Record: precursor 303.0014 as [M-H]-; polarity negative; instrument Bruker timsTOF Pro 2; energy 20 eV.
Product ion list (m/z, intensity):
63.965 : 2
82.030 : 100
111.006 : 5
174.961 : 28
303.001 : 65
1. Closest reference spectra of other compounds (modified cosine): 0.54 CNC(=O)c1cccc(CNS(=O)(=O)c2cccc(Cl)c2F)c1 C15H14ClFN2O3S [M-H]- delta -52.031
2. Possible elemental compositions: C11H10ClFN2O3S (+0.7 ppm), C14H3F3N2O3 (-3.0 ppm), C12H2F6N2O (+5.1 ppm), C17H5FN2OS (-6.5 ppm); 78 CHNOPSFCl formulas within 10 ppm
3. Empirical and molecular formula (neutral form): C11H10ClFN2O3S
4. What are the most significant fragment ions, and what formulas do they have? 82.030 C4H4NO-
5. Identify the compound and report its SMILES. Cc1cnc(CNS(=O)(=O)c2cccc(Cl)c2F)o1
